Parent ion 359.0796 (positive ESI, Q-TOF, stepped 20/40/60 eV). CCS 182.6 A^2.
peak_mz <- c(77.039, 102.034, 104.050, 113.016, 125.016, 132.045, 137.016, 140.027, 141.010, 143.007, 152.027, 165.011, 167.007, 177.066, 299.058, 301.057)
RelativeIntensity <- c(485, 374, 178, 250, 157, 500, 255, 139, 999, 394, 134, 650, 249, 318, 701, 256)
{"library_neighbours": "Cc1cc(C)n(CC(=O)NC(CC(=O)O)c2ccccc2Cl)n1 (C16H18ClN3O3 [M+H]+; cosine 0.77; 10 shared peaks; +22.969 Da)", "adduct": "[M+H]+", "neutral_mass": "358.0720", "formula": "C18H15ClN2O4", "fragments": "299.058 C16H12ClN2O2+, 165.011 C9H6ClO+, 132.045 C8H6NO+, 102.034 C7H4N+, 77.039 C6H5+", "neutral_losses": "C2H4O2 (acetic acid) to 299.058", "diagnostic_ions": "125.016 = chlorobenzyl; 77.039 = phenyl", "smiles": "N#Cc1ccc(OCC(=O)NC(CC(=O)O)c2ccccc2Cl)cc1", "name": "3-(2-chlorophenyl)-3-[2-(4-cyanophenoxy)acetamido]propanoic acid"}
